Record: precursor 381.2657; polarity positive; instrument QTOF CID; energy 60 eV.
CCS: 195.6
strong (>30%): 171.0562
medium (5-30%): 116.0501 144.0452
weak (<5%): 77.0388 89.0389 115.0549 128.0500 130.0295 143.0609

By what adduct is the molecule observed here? [M+H]+. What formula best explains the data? C23H32N4O. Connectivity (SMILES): CCN(CC)C1CCN(C(=O)c2cnn(C3CCCC3)c2-c2ccccc2)C1. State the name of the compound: 1-(1-cyclopentyl-5-phenyl-1H-pyrazole-4-carbonyl)-N,N-diethylpyrrolidin-3-amine.
